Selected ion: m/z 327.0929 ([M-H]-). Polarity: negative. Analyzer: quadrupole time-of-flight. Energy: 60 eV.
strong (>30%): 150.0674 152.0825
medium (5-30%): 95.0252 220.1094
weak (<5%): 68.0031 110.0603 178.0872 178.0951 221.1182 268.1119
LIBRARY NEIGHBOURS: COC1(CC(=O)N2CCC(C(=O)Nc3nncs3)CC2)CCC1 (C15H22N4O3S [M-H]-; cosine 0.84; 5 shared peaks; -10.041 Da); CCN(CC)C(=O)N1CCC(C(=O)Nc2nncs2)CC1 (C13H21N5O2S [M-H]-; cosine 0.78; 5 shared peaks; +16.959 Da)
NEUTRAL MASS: 328.1028
CANDIDATE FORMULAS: C10H15F3N4O5 (+2.2 ppm), C13H20ClF3N2S (+4.3 ppm), C13H20N4O2S2 (-7.9 ppm); 74 CHNOPSFCl formulas within 10 ppm
FORMULA: C13H20N4O2S2
GROUPS: amide; thioether; piperidine
SMILES: CSC(C)CC(=O)N1CCC(C(=O)Nc2nncs2)CC1
